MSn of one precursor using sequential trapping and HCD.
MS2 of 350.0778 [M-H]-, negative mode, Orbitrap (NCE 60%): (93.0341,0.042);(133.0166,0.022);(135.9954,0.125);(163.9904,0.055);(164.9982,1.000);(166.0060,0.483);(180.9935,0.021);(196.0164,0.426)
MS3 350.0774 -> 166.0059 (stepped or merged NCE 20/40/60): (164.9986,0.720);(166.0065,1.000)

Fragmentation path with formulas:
C15H16ClF3NO3- -(C7H11F3O2)-> C8H5ClNO-
{"formula": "C15H17ClF3NO3", "smiles": "COCc1cc(Cl)ccc1NC(=O)C1(C(F)(F)F)CCOCC1"}
